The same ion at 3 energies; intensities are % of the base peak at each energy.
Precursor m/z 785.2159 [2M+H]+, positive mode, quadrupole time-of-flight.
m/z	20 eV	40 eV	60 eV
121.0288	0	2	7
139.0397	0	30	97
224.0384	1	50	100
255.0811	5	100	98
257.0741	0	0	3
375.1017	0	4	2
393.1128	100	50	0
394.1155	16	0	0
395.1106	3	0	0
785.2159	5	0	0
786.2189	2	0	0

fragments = 224.0384 C10H10NO3S+, 139.0397 C7H7O3+
formula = C18H20N2O6S
smiles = C1CCS(=O)(=O)N1c1ccc(C(=O)N(C)Cc2cc(C(=O)O)c(C)o2)cc1
